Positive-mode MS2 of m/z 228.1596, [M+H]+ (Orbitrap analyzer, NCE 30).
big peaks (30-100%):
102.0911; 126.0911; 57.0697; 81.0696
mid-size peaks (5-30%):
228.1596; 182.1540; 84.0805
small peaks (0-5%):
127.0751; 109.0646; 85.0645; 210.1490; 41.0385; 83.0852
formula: C12H21NO3
smiles: CC(C)(C)C(=O)NC1CCC(C(=O)O)CC1
